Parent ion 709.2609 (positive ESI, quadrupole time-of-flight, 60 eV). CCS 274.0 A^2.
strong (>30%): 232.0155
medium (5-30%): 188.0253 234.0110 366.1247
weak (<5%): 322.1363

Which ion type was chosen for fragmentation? [2M+Na]+
What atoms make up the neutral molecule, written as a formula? C18H21N3O2S
Which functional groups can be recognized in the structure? ester, pyrazole, thiazole
Compound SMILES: O=C(OCC1=CCC2CC1C2(C)C)c1csc(-c2cnn(C)c2)n1
